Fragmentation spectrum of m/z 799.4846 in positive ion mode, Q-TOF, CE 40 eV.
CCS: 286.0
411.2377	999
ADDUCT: [2M+Na]+
NEUTRAL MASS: 388.2474
FORMULA: C21H32N4O3
FRAGMENTS: 411.2377 C21H32N4NaO3+
